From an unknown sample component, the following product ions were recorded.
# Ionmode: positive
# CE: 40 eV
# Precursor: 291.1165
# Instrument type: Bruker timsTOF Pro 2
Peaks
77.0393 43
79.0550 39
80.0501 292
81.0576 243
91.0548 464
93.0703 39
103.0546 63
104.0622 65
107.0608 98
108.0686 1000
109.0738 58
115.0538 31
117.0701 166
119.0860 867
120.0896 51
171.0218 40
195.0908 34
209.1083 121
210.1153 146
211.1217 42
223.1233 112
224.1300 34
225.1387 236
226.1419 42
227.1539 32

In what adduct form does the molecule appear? [M+H]+. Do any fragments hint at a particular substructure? 77.0393 = phenyl. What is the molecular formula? C15H18N2O2S. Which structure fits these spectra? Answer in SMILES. S(=O)(=O)(Nc1cc(C)ccn1)c1cc(C)c(C)cc1C. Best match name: 2,4,5-trimethyl-N-(4-methylpyridin-2-yl)benzene-1-sulfonamide.
